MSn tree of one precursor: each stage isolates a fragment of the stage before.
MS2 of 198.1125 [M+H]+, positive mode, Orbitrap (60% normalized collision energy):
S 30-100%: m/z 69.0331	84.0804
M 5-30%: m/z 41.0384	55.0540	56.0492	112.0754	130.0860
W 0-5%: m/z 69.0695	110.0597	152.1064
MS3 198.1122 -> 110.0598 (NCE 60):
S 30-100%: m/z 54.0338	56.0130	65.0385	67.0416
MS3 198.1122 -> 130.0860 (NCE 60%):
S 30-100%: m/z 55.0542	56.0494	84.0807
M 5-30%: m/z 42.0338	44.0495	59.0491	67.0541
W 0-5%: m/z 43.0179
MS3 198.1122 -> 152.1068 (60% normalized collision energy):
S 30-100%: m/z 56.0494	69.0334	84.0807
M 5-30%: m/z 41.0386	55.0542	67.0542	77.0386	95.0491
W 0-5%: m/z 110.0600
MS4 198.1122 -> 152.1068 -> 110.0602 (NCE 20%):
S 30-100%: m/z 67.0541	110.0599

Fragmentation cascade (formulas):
C10H16NO3+ -(C4H8O2)-> C6H8NO+
C10H16NO3+ -(C4H4O)-> C6H12NO2+
C10H16NO3+ -(CH2O2)-> C9H14NO+ -(C3H6)-> C6H8NO+
Give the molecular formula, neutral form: C10H15NO3. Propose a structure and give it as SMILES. O=C(O)C1CCCN(C(=O)C2CC2)C1.
